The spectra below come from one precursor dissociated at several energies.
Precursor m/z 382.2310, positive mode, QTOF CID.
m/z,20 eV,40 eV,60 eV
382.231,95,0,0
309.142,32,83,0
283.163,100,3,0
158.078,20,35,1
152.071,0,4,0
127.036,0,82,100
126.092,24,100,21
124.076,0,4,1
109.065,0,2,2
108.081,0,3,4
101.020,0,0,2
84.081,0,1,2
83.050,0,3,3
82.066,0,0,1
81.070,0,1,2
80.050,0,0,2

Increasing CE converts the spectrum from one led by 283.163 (C15H21F2N2O+) to one led by 127.036 (C7H5F2+).
{"adduct": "[M+H]+", "fragments": "309.142 C16H19F2N2O2+; 283.163 C15H21F2N2O+; 158.078 C8H10F2N+; 127.036 C7H5F2+; 126.092 C7H12NO+", "formula": "C20H29F2N3O2", "smiles": "CC(C)CNC(=O)N1CCCC(CC(=O)N(C)Cc2c(F)cccc2F)C1"}
